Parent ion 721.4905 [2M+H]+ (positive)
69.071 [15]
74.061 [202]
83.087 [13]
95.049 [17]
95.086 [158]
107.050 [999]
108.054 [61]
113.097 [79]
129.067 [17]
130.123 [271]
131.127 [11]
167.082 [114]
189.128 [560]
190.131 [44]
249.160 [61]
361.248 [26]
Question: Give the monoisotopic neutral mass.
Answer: 360.2413
Question: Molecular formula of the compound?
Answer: C21H32N2O3
Question: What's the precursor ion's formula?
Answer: C42H65N4O6+
Question: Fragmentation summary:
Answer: 189.128 C13H17O+, 130.123 C7H16NO+, 107.050 C7H7O+
Question: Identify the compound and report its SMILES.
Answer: CC1(C)CC(NC(=O)NCc2ccc(OC3CCCCC3)cc2)CCO1
Question: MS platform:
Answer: Bruker timsTOF Pro 2
Question: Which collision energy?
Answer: 60 eV
Question: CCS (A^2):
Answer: 289.4
